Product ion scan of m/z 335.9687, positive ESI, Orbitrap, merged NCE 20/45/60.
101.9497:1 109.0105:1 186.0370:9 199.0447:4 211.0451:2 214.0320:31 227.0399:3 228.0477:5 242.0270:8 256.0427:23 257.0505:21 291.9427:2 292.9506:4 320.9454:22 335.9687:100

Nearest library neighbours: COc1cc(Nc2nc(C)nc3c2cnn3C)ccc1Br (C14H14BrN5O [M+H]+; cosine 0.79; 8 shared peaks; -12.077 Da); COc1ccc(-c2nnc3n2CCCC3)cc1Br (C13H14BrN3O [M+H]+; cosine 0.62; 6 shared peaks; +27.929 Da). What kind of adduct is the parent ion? [M+H]+. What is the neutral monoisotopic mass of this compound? 334.9616. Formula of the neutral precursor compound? C14H10BrNO2S. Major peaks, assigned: 320.9454 C13H8BrNO2S+; 292.9506 C12H8BrNOS+; 257.0505 C14H11NO2S+; 256.0427 C14H10NO2S+; 242.0270 C13H8NO2S+; 228.0477 C13H10NOS+; 214.0320 C12H8NOS+; 199.0447 C12H9NS+. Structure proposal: COc1cc(-c2nc3ccccc3s2)cc(Br)c1O.
